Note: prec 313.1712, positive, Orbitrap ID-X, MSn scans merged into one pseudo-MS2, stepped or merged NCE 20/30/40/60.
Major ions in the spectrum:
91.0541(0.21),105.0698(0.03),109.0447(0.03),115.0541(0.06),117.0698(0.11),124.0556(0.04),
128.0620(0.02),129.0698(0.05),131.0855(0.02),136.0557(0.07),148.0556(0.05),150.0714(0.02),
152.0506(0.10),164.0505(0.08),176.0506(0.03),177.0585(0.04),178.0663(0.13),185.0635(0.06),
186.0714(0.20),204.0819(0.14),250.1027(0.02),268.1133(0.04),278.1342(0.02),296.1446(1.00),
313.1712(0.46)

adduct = [M+H]+
precursor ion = C19H22FN2O+
neutral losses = H3N (ammonia) to 296.1446
formula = C19H21FN2O
smiles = NC(=O)c1c(F)cccc1N1CCC(Cc2ccccc2)CC1
